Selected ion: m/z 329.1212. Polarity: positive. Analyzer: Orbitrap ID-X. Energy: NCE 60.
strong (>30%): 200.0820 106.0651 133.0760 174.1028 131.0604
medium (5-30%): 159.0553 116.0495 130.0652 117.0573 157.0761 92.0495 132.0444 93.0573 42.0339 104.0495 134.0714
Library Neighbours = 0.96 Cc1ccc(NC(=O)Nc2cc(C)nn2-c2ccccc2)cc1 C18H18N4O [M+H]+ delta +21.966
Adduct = [M+H]+
Formula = C17H14F2N4O
Smiles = c1(F)ccc(NC(=O)Nc2cc(C)nn2-c2ccccc2)cc1F
